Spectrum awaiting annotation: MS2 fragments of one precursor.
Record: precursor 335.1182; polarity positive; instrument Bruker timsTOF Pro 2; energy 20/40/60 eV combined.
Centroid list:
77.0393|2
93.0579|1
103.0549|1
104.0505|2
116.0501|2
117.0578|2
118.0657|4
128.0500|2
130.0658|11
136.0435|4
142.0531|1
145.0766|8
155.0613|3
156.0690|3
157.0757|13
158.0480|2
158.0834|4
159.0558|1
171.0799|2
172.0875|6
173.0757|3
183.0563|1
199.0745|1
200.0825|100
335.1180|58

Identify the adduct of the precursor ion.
[M+H]+
What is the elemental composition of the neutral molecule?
C15H18N4O3S
Structure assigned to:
N-(5-methyl-1-phenyl-1H-pyrazol-4-yl)-1,1-dioxo-1lambda6-thiomorpholine-4-carboxamide
Annotation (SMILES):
Cc1c(NC(=O)N2CCS(=O)(=O)CC2)cnn1-c1ccccc1
